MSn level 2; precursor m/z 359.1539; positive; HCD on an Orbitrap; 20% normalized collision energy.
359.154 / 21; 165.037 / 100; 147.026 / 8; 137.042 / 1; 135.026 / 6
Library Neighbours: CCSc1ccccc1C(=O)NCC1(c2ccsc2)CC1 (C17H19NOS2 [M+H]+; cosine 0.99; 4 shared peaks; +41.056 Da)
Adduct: [M+H]+
Formula: C18H22N4O2S
Rdbe: 10
Smiles: CCSc1ccccc1C(=O)N1CCC(n2cc(NC(C)=O)cn2)C1
